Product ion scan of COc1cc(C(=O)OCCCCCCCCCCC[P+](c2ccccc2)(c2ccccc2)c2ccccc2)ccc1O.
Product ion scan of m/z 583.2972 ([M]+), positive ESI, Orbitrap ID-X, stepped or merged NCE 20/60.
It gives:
HIGH, > 30 %: 262.0909 [C18H15P+]; 275.0992 [C19H16P+]; 289.1149 [C20H18P+]; 415.2558 [C29H36P+]; 583.2975 [C37H44O4P+] | MID, 5–30 %: 185.0517 [C12H10P+]; 199.0673 [C13H12P+]; 263.0990 [C18H16P+]
